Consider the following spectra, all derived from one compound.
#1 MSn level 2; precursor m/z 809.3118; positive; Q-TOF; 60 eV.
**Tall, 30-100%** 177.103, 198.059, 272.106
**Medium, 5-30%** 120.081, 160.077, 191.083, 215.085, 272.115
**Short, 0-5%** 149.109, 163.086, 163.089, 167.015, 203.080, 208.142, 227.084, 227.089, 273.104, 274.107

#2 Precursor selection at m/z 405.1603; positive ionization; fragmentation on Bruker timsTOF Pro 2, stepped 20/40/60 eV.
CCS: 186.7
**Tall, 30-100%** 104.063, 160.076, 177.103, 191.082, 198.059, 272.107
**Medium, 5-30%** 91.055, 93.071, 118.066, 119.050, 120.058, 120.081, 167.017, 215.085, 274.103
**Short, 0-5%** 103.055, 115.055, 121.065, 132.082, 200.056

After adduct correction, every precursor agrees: 404.1523 from 809.3118 as [2M+H]+; 404.1530 from 405.1603 as [M+H]+.
{"formula": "C19H24N4O4S", "fragments": "from the [M+H]+ precursor, 272.107 C11H18N3O3S+, 198.059 C9H12NO2S+, 177.103 C10H13N2O+, 160.076 C10H10NO+, 104.063 C8H8+", "smiles": "N(CC(=O)NCc1ccc(CS(=O)(=O)NC)cc1)C(=O)NCc1ccccc1"}
